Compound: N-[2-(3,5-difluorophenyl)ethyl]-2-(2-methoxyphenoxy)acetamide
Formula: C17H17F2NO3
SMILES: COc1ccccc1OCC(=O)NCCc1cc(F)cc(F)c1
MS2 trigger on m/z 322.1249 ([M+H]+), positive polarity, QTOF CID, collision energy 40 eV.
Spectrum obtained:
medium [5–30 %] at m/z 77.0387, 107.0491, 109.0288, 109.0650, 121.0285, 121.0450, 124.0520, 137.0599, 140.0433, 141.0512, 170.0783.
strong [> 30 %] at m/z 122.0364.
